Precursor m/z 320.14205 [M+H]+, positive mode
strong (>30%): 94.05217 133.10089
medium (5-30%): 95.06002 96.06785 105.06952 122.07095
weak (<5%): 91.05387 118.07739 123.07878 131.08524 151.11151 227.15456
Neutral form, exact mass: 319.1354. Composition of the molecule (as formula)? C16H21N3O2S. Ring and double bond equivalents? 8. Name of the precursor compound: 5-(2,3,5,6-TETRAMETHYLBENZENESULFONYL)-1H,4H,5H,6H,7H-IMIDAZO[4,5-C]PYRIDINE. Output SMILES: Cc1cc(C)c(C)c(S(=O)(=O)N2CCc3nc[nH]c3C2)c1C. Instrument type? Orbitrap ID-X. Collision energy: NCE 60%.
